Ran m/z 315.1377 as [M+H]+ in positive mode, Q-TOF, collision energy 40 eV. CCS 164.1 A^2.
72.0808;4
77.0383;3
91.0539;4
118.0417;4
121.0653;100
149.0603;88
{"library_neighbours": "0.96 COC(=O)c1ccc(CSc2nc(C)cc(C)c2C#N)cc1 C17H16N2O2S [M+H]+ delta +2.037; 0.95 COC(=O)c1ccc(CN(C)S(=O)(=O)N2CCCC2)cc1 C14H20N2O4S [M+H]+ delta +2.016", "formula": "C14H22N2O4S", "groups": "ester; methoxy; sulfonamide; benzene ring", "smiles": "CCN(CC)S(=O)(=O)N(C)Cc1ccc(C(=O)OC)cc1", "name": "methyl 4-{[(diethylsulfamoyl)(methyl)amino]methyl}benzoate"}
